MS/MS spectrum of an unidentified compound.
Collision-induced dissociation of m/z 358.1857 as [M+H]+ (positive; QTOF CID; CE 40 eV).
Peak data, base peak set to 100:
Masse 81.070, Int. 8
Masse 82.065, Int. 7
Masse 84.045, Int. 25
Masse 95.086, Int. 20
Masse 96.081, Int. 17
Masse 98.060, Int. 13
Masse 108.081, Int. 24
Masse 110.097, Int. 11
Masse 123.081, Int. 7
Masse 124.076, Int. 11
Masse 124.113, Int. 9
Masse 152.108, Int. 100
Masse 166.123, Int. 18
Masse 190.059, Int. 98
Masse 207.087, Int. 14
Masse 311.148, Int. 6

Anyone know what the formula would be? C16H22F3N5O. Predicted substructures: amide; secondary amine; aniline nitrogen; piperidine; pyrimidine; trifluoromethyl. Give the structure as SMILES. N1CCC(C2CC2C(=O)NCCNc2nccc(C(F)(F)F)n2)CC1.
